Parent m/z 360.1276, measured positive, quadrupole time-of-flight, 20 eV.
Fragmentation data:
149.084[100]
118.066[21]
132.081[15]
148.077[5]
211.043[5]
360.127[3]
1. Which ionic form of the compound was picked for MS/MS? [M+H]+
2. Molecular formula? C19H21NO4S
3. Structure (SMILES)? CC1(C)Cc2cc(S(=O)(=O)N3CC(CO)c4ccccc43)ccc2O1
4. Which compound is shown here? {1-[(2,2-dimethyl-2,3-dihydro-1-benzofuran-5-yl)sulfonyl]-2,3-dihydro-1H-indol-3-yl}methanol
